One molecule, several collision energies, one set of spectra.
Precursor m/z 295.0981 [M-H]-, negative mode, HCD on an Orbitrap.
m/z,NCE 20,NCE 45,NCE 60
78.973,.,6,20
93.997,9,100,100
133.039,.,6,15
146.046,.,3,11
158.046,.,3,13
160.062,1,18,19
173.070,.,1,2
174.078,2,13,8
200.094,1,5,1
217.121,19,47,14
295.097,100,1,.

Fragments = 217.121 C10H13N6-, 174.078 C8H8N5-, 160.062 C7H6N5-, 158.046 C7H4N5-, 146.046 C6H4N5-, 133.039 C5H3N5-, 93.997 CH4NO2S-, 78.973 HNO2S-
Formula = C11H16N6O2S
Smiles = CC1CN(c2ncnc3nc[nH]c23)CCN1S(C)(=O)=O
